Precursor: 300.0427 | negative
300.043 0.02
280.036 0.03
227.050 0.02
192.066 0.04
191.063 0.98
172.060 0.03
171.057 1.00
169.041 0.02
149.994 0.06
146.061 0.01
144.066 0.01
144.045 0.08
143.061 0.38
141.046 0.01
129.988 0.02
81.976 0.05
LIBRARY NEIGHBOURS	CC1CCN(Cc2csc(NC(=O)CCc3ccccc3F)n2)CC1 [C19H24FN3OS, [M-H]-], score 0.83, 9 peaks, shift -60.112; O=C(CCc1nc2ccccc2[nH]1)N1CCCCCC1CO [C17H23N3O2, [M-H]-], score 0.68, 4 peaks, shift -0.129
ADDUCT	[M-H]-
FORMULA	C12H10F3N3OS
FRAGMENTS	280.036 C12H8F2N3OS-, 149.994 C3H2F2N3S-, 144.045 C9H6NO-
SMILES	O=C(CCc1ccccc1F)Nc1nnc(C(F)F)s1
NAME	N-[5-(difluoromethyl)-1,3,4-thiadiazol-2-yl]-3-(2-fluorophenyl)propanamide
INSTRUMENT	Bruker timsTOF Pro 2
COLLISION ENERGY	40 eV
CCS	162.9
